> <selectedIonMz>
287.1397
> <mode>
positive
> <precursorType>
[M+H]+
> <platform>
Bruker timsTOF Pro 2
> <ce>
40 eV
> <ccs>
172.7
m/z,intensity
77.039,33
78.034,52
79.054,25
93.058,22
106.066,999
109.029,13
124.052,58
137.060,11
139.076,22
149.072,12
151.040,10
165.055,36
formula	C16H18N2O3
precursor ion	C16H19N2O3+
smiles	COc1ccc(C(=O)NCCc2cccnc2)cc1OC
